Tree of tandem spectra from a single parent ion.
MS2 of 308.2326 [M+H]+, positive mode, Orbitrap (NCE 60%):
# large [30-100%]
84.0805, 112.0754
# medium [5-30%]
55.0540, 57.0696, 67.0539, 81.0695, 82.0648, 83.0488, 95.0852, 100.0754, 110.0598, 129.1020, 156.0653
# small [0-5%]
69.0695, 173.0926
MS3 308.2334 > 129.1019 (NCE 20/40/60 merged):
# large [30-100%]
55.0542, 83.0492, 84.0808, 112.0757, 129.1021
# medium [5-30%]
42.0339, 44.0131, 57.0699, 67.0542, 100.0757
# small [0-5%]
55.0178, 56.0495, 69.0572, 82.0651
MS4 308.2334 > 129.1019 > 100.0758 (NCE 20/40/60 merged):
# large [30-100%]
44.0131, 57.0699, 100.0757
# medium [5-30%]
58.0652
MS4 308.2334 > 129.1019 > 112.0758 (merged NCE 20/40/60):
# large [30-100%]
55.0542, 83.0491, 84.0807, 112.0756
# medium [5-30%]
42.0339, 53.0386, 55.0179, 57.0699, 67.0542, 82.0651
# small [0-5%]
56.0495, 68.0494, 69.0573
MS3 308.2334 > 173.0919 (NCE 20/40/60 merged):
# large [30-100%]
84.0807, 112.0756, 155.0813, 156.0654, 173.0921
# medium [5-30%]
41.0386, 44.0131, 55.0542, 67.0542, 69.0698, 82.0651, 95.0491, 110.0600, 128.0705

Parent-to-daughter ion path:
C17H30N3O2+ -(C11H17NO)-> C6H13N2O+ -(CH3N)-> C5H10NO+
C17H30N3O2+ -(C11H17NO)-> C6H13N2O+ -(H3N)-> C6H10NO+
Q: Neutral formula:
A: C17H29N3O2
Q: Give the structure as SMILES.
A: CC1CN(C(=O)NC2CCC3CCCCC3C2)CC1C(N)=O
